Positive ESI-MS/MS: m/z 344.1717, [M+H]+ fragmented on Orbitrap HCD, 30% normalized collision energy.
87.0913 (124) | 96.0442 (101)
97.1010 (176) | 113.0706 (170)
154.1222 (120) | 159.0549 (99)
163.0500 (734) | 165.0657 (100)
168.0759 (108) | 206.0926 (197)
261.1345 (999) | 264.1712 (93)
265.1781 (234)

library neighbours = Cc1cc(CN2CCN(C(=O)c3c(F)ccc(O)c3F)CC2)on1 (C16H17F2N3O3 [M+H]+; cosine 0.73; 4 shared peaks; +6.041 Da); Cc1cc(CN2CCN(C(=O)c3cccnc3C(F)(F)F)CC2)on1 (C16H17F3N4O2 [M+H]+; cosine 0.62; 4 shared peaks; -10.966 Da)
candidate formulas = C17H21N5O3 (0.0 ppm), C16H29Cl2F2N (-0.3 ppm), C17H29NO2S2 (+1.3 ppm), C16H25NO7 (+3.9 ppm); 21 CHNOPSFCl formulas within 5 ppm
formula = C17H21N5O3
rdbe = 10
smiles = CNC(=O)c1ccc(C(=O)N2CCN(Cc3cc(C)no3)CC2)cn1
